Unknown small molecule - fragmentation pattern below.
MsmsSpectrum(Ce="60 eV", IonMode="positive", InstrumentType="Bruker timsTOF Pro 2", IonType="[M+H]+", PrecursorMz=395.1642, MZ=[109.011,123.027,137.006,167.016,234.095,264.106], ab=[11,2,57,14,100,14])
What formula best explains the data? C19H26N2O5S
Molecular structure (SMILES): O=C(OCC1CCCCN1C(=O)c1cc2c(s1)CCOC2)N1CCOCC1
